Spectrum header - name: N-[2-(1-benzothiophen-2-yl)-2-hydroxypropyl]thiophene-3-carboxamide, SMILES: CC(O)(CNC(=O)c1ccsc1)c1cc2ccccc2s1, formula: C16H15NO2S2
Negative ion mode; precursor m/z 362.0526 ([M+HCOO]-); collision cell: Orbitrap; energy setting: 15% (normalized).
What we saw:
182.027;1000 (C8H8NO2S-)
316.046;705 (C16H14NO2S2-)
44.998;167
